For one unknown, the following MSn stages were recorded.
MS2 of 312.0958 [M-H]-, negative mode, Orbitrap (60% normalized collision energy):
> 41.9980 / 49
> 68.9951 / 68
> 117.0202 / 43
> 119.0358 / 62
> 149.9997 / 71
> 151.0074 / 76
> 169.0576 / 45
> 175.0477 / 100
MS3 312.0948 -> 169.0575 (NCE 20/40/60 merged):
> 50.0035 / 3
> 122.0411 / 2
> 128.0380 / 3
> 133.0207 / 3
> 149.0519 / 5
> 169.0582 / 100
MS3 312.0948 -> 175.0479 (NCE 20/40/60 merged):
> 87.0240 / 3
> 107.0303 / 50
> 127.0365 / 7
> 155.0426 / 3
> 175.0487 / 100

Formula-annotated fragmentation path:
C14H13F3N3O2- -(C6H6FNO2)-> C8H7F2N2-
C14H13F3N3O2- -(C7H7NO2)-> C7H6F3N2-
Elemental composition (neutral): C14H14F3N3O2
Annotation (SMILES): O=C(Cn1nc(C(F)(F)F)cc1C1CC1)NCc1ccco1
